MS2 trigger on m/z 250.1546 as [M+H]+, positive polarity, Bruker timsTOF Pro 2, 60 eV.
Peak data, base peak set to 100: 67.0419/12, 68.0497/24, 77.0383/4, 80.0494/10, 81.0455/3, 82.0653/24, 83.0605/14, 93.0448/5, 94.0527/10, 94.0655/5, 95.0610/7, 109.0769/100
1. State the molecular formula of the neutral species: C13H19N3O2
2. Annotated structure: CC(C(=O)N1CCC2CC2(O)C1)c1cnn(C)c1
